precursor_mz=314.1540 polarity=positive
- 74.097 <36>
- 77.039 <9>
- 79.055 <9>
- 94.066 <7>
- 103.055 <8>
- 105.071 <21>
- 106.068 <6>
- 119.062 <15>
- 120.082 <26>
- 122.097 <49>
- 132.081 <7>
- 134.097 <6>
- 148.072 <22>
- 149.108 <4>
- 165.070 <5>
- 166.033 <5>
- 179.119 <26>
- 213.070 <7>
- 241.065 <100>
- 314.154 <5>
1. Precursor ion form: [M+H]+
2. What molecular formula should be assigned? C14H23N3O3S
3. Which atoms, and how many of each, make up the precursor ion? C14H24N3O3S+
4. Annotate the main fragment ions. 241.065 C10H13N2O3S+; 179.119 C10H15N2O+; 122.097 C8H12N+; 120.082 C8H10N+; 74.097 C4H12N+
5. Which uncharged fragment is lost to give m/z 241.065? C4H11N
6. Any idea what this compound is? N-(3-ethylphenyl)-2-{[methyl(propan-2-yl)sulfamoyl]amino}acetamide
7. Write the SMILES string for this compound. CCc1cccc(NC(=O)CNS(=O)(=O)N(C)C(C)C)c1
8. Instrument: Bruker timsTOF Pro 2
9. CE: 20/40/60 eV combined
10. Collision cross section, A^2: 175.5
